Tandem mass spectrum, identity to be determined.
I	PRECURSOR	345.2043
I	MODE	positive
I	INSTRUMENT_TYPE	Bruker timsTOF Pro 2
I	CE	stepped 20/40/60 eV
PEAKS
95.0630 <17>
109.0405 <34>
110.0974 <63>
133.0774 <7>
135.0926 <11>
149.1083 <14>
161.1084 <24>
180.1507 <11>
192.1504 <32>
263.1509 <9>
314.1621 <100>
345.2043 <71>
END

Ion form [M+H]+; neutral M computed as 345.2043 - 1.0073 = 344.1970.
38 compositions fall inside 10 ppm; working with C17H24N6O2 (+2.8 ppm; RDBE 9).
The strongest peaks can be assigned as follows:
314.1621 C16H20N5O2+, loss of methylamine (CH5N)
192.1504 C11H18N3+, loss of C6H7N3O2
180.1507 C10H18N3+, loss of C7H7N3O2
161.1084 C10H13N2+, loss of C7H12N4O2
149.1083 C9H13N2+, loss of C8H12N4O2
135.0926 C8H11N2+, loss of C9H14N4O2
110.0974 C7H12N+, loss of C10H13N5O2
109.0405 C5H5N2O+, loss of C12H20N4O
95.0630 C5H7N2+, loss of C12H18N4O2
Proposed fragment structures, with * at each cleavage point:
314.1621 *CCCC(CNC(=O)c1cncc(OC)n1)C(*)c1ccnn1C
192.1504 *CC1CCCN(C)C1c1ccnn1C
180.1507 *C1CCCN(C)C1c1ccnn1C
110.0974 *CC1CCCN(C)C1*
Annotation: COc1cncc(C(=O)NCC2CCCN(C)C2c2ccnn2C)n1, C17H24N6O2
Stereoisomers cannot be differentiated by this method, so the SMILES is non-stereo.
